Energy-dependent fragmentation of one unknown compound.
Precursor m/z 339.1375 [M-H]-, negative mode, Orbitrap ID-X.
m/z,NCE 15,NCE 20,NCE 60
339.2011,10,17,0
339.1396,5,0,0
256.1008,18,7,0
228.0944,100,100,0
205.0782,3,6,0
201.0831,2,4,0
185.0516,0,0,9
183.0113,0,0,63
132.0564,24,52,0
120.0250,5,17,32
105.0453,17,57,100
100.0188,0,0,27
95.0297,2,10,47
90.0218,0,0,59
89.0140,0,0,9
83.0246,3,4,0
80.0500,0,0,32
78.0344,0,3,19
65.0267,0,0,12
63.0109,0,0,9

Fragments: 256.1008 C13H11FN5-, 120.0250 C7H3FN-, 95.0297 C6H4F-, 80.0500 C5H6N-, 78.0344 C5H4N-, 65.0267 C4H3N-
Formula: C17H17FN6O
Smiles: c1(-c2cn(C(C(=O)NC3CC3)c3ccc(F)cc3)nn2)cnn(C)c1
